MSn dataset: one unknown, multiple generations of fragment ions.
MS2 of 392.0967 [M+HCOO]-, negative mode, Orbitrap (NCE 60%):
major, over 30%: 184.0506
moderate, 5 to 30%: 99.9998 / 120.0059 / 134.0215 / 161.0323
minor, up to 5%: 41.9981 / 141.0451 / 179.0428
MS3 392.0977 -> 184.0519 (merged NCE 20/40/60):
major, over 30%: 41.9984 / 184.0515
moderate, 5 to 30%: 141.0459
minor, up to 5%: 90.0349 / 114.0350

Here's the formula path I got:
C17H13F3N5O3- -(C7H7F3N2O2)-> C10H6N3O-
Best-fit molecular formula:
C16H12F3N5O
Translate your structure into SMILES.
Cc1nc(C(=O)Nc2cccc(-c3ccn[nH]3)c2)cc(C(F)(F)F)n1
